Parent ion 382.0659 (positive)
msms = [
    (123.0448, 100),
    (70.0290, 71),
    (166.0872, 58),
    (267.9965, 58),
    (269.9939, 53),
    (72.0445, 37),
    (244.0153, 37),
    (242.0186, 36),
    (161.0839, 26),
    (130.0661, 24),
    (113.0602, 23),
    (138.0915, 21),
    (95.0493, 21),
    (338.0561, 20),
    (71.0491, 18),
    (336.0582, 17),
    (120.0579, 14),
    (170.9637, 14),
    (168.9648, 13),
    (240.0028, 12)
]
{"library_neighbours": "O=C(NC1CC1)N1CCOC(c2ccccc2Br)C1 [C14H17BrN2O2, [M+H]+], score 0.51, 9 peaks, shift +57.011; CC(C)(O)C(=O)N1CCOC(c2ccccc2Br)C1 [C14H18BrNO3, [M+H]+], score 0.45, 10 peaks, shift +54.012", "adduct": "[M+H]+", "neutral_mass": "381.0576", "formula": "C17H20BrNO4", "rdbe": "8", "smiles": "O=C(O)CC1(CC(=O)N2CCOC(c3ccc(Br)cc3)C2)CC1", "instrument": "Bruker timsTOF Pro 2", "collision_energy": "40 eV", "ccs": "183.2"}
